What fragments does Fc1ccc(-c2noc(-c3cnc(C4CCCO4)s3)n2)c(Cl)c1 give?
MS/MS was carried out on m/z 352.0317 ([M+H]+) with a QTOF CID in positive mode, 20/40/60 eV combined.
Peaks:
80.050,2; 97.011,3; 110.008,3; 116.991,2; 124.023,5
136.023,19; 137.030,15; 138.002,4; 152.017,2; 168.998,10 C7H3ClFN2+
182.028,3; 196.992,8 C8H3ClFN2O+; 211.974,3; 281.991,8 C11H6ClFN3OS+; 291.016,4
308.006,2 C13H8ClFN3OS+; 322.022,8 C14H10ClFN3OS+; 332.006,3; 334.022,43 C15H10ClFN3OS+; 352.032,100 C15H12ClFN3O2S+
Ion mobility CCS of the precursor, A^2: 182.7
